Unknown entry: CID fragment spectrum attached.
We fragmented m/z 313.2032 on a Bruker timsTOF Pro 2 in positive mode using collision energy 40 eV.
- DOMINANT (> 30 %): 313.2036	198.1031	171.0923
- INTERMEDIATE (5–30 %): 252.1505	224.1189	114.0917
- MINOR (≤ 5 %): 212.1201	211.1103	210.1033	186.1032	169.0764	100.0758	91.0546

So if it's [M+H]+, the molecule itself is 313.2032 - 1.0073 = 312.1959 Da.
Mass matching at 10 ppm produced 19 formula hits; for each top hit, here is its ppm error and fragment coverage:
C16H29N2O2P -2.4 ppm, 80%
C18H24N4O +2.9 ppm, 100%
C10H28N6O3S +5.0 ppm, 98%
We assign C18H24N4O, which fits the MS/MS peaks best (+2.9 ppm; RDBE = 9).
What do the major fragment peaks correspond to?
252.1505 C16H18N3+, loss of C2H7NO
224.1189 C14H14N3+, loss of C4H11NO
198.1031 C12H12N3+, loss of C6H13NO
186.1032 C11H12N3+, loss of C7H13NO
171.0923 C11H11N2+, loss of C7H14N2O
114.0917 C6H12NO+, loss of C12H13N3
Which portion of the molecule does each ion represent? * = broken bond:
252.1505 *C1CCN(c2ccnc(Cc3ccccc3)n2)CC1
186.1032 *N(*)c1ccnc(Cc2ccccc2)n1
171.0923 *c1ccnc(Cc2ccccc2)n1
We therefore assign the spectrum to OCCNC1CCN(c2ccnc(Cc3ccccc3)n2)CC1, a compound of formula C18H24N4O.
